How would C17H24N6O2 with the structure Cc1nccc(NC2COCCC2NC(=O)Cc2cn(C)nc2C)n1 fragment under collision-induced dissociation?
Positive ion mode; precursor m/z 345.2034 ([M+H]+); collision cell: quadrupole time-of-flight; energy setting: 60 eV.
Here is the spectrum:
**Big peaks (30-100%)** 109.0767 [C6H9N2+]	110.0730 [C5H8N3+]
**Mid-size peaks (5-30%)** 83.0497 [C5H7O+]	93.0454 [C5H5N2+]	95.0611 [C5H7N2+]	122.0718 [C6H8N3+]	136.0876 [C7H10N3+]	162.1034 [C9H12N3+]	164.0824 [C8H10N3O+]	174.1028 [C10H12N3+]
**Small peaks (0-5%)** 82.0657 [C5H8N+]	94.0530 [C5H6N2+]	100.0763 [C5H10NO+]	134.0724 [C7H8N3+]	146.0719 [C8H8N3+]	192.1137 [C10H14N3O+]
